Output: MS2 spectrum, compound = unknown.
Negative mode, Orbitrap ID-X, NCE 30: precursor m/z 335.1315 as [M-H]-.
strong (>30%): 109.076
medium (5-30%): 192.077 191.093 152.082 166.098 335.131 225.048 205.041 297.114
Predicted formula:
C16H18F2N4O2
Q: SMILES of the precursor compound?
Fc1cc(F)ccc1CNC(=O)Cn1c(N)nc(CC)c(C)c1=O
